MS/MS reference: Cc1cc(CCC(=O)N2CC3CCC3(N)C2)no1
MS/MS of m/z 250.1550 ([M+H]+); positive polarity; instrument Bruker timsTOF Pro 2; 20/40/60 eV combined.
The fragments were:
strong (>30%): 138.0559 [C7H8NO2+] 232.1451 [C13H18N3O+] 250.1558 [C13H20N3O2+]
medium (5-30%): 96.0813 [C6H10N+] 110.0607 [C6H8NO+] 190.0987 [C10H12N3O+]
weak (<5%): 77.0388 [C6H5+] 107.0608 [C6H7N2+] 113.1078 [C6H13N2+] 191.1085 234.1324
